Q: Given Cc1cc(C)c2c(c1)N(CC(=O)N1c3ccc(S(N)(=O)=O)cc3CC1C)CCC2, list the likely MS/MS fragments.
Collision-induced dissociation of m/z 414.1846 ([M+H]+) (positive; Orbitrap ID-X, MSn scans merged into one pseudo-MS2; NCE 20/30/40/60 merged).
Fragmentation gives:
strong (>30%): 174.1279
medium (5-30%): 414.1851 159.1043 158.0965 146.0965 144.0808 143.0730 131.0730 130.0652 119.0856 91.0542
weak (<5%): 145.0887
